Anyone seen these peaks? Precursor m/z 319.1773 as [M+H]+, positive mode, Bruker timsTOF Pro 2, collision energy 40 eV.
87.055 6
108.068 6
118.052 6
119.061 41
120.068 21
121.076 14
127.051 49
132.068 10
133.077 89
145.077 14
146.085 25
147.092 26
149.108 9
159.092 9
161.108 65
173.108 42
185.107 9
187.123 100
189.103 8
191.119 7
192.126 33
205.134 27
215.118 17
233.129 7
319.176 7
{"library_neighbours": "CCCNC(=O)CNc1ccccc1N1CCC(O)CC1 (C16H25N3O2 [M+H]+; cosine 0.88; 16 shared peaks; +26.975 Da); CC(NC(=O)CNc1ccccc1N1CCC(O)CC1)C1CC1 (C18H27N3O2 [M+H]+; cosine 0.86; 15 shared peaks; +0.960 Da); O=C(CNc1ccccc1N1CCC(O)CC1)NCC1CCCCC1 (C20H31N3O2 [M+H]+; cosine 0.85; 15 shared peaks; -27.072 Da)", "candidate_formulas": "C9H22N10OS (+0.5 ppm), C16H22N4O3 (+2.6 ppm), C9H19FN10O2 (+7.5 ppm), C13H26N4O3S (-8.0 ppm); 23 CHNOPSFCl formulas within 10 ppm", "formula": "C16H22N4O3", "fragments": "205.134 C12H17N2O+, 192.126 C11H16N2O+, 187.123 C12H15N2+, 173.108 C11H13N2+, 161.108 C10H13N2+, 133.077 C8H9N2+, 127.051 C5H7N2O2+, 119.061 C7H7N2+", "groups": "amide; imide; alcohol; aniline nitrogen; urea; benzene ring; piperidine", "smiles": "O=C(CNc1ccccc1N1CCC(O)CC1)N1CCNC1=O"}
